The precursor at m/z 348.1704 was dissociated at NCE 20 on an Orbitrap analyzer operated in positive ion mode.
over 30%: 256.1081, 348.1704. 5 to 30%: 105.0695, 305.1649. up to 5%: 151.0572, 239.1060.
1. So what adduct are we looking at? [M+H]+
2. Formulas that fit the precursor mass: C21H21N3O2 (-0.7 ppm), C11H27F2N5OS2 (+1.8 ppm), C12H27ClFN3O5 (+2.3 ppm), C15H27Cl2N5 (-3.5 ppm), C14H18FN9O (+3.7 ppm); 23 CHNOPSFCl formulas within 5 ppm
3. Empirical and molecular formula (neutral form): C21H21N3O2
4. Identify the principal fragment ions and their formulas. 305.1649 C20H21N2O+; 256.1081 C14H14N3O2+; 105.0695 C8H9+
5. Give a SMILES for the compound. Cc1ccccc1C1NC(=O)NC2=C1C(=O)N(CCc1ccccc1)C2
